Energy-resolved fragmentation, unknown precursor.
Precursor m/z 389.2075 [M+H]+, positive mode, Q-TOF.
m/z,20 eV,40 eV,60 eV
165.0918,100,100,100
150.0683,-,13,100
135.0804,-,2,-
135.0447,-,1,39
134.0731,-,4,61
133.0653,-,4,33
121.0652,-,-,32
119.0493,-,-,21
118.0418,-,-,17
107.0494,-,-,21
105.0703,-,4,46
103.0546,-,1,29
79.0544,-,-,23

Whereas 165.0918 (C10H13O2+) is the most intense fragment under gentle conditions, 150.0683 (C9H10O2+) prevails under harsh ones.
Fragments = 165.0918 C10H13O2+; 150.0683 C9H10O2+; 135.0447 C8H7O2+; 134.0731 C9H10O+; 133.0653 C9H9O+; 121.0652 C8H9O+; 119.0493 C8H7O+; 118.0418 C8H6O+
Formula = C21H28N2O5
Smiles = COc1ccc(C(C)NC(=O)NC(C)c2ccc(OC)c(OC)c2)cc1OC
Name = 1,3-bis[1-(3,4-dimethoxyphenyl)ethyl]urea
